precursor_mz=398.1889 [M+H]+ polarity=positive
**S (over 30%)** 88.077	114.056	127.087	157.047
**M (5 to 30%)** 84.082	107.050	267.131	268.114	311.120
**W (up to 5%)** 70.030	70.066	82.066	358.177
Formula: C19H25F2N3O4
Fragments: 157.047 C8H7F2O+, 127.087 C6H11N2O+, 88.077 C4H10NO+
Diagnostic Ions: 84.082 = tetrahydropyridinium (piperidine type)
Rdbe: 8
Smiles: O=C(Cc1ccc(OC(F)F)cc1)N1CCC(NC(=O)N2CCOCC2)CC1
Instrument: Bruker timsTOF Pro 2
Collision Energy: 40 eV
Ccs: 195.0
